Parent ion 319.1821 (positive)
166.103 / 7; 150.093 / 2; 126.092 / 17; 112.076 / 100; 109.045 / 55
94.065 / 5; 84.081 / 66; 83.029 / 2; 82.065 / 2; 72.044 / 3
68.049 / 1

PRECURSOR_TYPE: [M+H]+
Neutral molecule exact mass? 318.1744
Which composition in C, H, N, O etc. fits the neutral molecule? C18H23FN2O2
Q: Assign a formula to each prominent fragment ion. 166.103 C10H13FN+, 126.092 C7H12NO+, 112.076 C6H10NO+, 109.045 C7H6F+, 84.081 C5H10N+
Diagnostic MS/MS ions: 109.045 = fluorobenzyl; 84.081 = tetrahydropyridinium (piperidine type)
RDBE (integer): 8
Annotation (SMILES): CC(=O)N1CCC(C(=O)N(Cc2cccc(F)c2)C2CC2)CC1
Which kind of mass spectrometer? Bruker timsTOF Pro 2
Which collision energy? 40 eV
CCS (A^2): 168.3
